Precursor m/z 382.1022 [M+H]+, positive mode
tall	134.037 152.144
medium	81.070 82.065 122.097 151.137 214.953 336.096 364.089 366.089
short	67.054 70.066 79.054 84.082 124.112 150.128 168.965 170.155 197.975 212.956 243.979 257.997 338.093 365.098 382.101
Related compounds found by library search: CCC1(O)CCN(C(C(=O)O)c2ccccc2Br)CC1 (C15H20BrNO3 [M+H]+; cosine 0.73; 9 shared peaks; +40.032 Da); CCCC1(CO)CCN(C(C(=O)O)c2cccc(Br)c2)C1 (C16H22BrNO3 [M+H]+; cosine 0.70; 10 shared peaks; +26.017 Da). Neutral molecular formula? C18H24BrNO3. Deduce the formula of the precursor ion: C18H25BrNO3+. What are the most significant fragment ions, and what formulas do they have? 152.144 C10H18N+; 151.137 C10H17N+; 134.037 C8H6O2+. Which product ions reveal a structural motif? 84.082 = tetrahydropyridinium (piperidine type). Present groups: carboxylic acid, alcohol, tertiary amine, benzene ring, piperidine, aryl bromide. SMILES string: O=C(O)C(c1ccccc1Br)N1CCC(O)C(C2CCCC2)C1. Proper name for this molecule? rac-2-(2-bromophenyl)-2-[(3R,4R)-3-cyclopentyl-4-hydroxypiperidin-1-yl]acetic acid. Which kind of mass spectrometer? Bruker timsTOF Pro 2. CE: 40 eV. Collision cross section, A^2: 180.4.
